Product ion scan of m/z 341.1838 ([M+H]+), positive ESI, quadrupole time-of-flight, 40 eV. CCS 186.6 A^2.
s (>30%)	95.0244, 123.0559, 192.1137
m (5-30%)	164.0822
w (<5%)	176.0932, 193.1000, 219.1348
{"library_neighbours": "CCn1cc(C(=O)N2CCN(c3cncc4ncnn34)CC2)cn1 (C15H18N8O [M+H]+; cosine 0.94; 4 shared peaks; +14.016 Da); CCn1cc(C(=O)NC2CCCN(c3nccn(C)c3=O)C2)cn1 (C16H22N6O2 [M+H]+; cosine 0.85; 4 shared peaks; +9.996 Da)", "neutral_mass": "340.1760", "candidate_formulas": "C16H20N8O (+1.5 ppm), C12H25FN4O6 (+2.1 ppm), C15H32O4S2 (+6.8 ppm), C13H30ClN4O2P (-8.7 ppm); 41 CHNOPSFCl formulas within 10 ppm", "formula": "C16H20N8O", "name": "1-(1-ethyl-1H-pyrazole-4-carbonyl)-4-{2-methyl-[1,2,4]triazolo[1,5-a]pyrazin-5-yl}piperazine", "smiles": "C(=O)(c1cnn(CC)c1)N1CCN(c2cncc3nc(C)nn23)CC1"}
